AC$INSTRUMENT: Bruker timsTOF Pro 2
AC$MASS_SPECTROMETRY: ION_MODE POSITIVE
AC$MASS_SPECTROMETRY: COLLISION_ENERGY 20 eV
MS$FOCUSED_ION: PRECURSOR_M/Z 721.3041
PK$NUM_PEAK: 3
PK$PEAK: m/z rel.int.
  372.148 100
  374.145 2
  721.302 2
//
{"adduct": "[2M+Na]+", "neutral_mass": "349.1572", "formula": "C16H23N5O2S"}
